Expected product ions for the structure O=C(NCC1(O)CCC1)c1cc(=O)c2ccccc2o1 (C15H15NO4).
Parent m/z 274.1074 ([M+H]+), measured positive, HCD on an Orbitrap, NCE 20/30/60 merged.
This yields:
Big peaks [above 30% of base peak]: m/z 147.0445 [C9H7O2+] 274.1078 [C15H16NO4+]
Mid-size peaks [5-30%]: m/z 67.0542 [C5H7+] 89.0387 91.0544 95.0494 [C6H7O+] 105.0338 121.0286 190.0501 [C10H8NO3+] 228.1022 [C14H14NO2+] 256.0970 [C15H14NO3+]
